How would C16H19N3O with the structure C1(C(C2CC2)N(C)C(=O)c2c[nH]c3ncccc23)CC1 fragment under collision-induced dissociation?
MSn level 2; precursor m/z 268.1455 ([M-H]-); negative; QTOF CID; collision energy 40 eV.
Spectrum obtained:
- DOMINANT [30-100%]: 116.038 [C7H4N2-] 144.033 [C8H4N2O-]
- INTERMEDIATE [5-30%]: 117.047 [C7H5N2-] 268.147 [C16H18N3O-]
- MINOR [0-5%]: 115.029 172.054 [C9H6N3O-]
Collision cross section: 167.9
